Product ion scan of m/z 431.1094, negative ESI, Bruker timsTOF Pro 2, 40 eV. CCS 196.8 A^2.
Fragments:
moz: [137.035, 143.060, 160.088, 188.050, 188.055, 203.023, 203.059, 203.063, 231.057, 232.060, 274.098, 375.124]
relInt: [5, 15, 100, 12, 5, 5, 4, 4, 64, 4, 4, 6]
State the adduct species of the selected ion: [M+Cl]-. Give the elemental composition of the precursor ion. C21H18ClF2N4O2-. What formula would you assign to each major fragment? 375.124 C21H16FN4O2-, 231.057 C12H8FN2O2-, 160.088 C9H10N3-, 143.060 C9H7N2-, 137.035 C6H5N2O2-. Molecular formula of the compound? C21H18F2N4O2. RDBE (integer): 14. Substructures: amide; benzene ring; imidazole; aryl fluoride. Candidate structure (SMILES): CC(NC(=O)CCc1ncc(-c2c(F)cccc2F)o1)c1nc2ccccc2[nH]1. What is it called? N-[1-(1H-1,3-benzodiazol-2-yl)ethyl]-3-[5-(2,6-difluorophenyl)-1,3-oxazol-2-yl]propanamide.
